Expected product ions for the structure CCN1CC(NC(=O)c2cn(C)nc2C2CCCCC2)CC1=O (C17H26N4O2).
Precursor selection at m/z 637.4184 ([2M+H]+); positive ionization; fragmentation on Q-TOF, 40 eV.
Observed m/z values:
- Tall (>30%): 319.2140 [C17H27N4O2+] 208.1451 [C11H18N3O+] 191.1176 [C11H15N2O+] 112.0786
- Medium (5-30%): 191.1285 [C10H15N4+] 165.1403 [C10H17N2+]
CCS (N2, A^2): 244.1
